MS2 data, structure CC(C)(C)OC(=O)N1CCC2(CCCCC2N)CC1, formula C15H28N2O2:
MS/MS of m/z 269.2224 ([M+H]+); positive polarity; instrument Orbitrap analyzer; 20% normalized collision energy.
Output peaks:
ms2 = {
    152.1431: 0.32,
    196.1330: 0.71,
    209.0478: 0.02,
    213.1597: 1.00,
    269.2222: 0.04
}
